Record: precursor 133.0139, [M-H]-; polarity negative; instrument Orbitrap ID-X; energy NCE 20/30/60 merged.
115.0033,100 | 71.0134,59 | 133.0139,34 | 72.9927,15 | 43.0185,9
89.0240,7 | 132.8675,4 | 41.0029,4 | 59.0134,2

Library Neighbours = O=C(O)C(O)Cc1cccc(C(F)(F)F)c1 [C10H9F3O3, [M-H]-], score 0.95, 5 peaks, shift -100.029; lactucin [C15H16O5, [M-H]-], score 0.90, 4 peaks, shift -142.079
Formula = C4H6O5
Precursor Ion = C4H5O5-
Fragments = 115.0033 C4H3O4-, 89.0240 C3H5O3-, 72.9927 C2HO3-, 71.0134 C3H3O2-, 43.0185 C2H3O-
Neutral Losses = H2O (water) to 115.0033; CO2 (carbon dioxide) to 89.0240; C2H4O2 (acetic acid) to 72.9927
Groups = carboxylic acid, alcohol
Name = malic acid
Smiles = O=C(O)CC(O)C(=O)O
